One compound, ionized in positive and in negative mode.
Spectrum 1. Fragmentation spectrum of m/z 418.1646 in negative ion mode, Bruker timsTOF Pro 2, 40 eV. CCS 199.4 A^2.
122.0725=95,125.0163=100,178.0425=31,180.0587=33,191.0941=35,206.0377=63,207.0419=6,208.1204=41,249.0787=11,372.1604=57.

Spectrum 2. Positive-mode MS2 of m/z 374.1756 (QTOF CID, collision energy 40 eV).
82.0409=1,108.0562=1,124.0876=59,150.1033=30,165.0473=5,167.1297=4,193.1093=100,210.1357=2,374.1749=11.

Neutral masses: 373.1664 from 418.1646 as [M+HCOO]-; 373.1683 from 374.1756 as [M+H]+.
{"formula": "C19H24ClN5O", "fragments": "from the [M+HCOO]- precursor, 372.1604 C19H23ClN5O-; 208.1204 C9H14N5O-; 206.0377 C11H9ClNO-; 125.0163 C7H6Cl-; 122.0725 C6H8N3-", "smiles": "CC(NC(=O)NC1CCCc2ccc(Cl)cc21)c1nnc2n1CCCC2"}
